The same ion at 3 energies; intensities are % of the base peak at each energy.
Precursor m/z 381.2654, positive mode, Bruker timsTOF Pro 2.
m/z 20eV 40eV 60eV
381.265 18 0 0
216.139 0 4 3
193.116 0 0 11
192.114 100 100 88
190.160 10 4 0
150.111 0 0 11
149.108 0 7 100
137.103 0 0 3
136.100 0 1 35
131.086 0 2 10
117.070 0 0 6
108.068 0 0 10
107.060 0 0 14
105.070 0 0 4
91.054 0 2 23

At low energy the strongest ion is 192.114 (C10H14N3O+), but at high energy 149.108 (C9H13N2+) outgrows it.
1. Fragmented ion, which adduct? [M+H]+
2. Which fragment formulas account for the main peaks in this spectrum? 192.114 C10H14N3O+, 190.160 C13H20N+, 149.108 C9H13N2+, 136.100 C8H12N2+, 107.060 C6H7N2+, 91.054 C7H7+
3. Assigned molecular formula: C23H32N4O
4. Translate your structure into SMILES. CCC(c1ccccc1)C1CCCN1C(=O)NCCc1cn2c(n1)CCCC2
